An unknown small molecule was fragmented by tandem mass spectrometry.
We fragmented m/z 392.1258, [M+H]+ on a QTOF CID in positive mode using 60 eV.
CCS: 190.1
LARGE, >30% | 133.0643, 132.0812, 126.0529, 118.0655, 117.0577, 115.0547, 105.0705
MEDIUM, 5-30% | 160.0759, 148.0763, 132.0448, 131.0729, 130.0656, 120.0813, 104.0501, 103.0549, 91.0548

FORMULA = C16H20F3N3O3S
SMILES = O=C1CCCc2cc(S(=O)(=O)N3CCN(CC(F)(F)F)CC3)ccc2N1
